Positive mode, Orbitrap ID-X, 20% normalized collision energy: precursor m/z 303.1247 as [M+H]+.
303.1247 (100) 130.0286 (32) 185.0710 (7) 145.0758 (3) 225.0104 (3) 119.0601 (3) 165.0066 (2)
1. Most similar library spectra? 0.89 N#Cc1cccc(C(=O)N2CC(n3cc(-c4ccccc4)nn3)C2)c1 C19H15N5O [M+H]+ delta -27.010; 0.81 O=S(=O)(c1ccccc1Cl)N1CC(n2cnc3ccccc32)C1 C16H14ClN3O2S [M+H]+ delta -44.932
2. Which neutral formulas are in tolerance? C15H23FOS2 (0.0 ppm), C18H14N4O (+2.2 ppm), C14H22O5S (-4.5 ppm), C9H21Cl2FN6 (-4.8 ppm); 24 CHNOPSFCl formulas within 5 ppm
3. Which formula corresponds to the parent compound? C18H14N4O
4. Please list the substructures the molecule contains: amide, nitrile, benzene ring, imidazole
5. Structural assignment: N#Cc1cccc(C(=O)N2CC(n3cnc4ccccc43)C2)c1
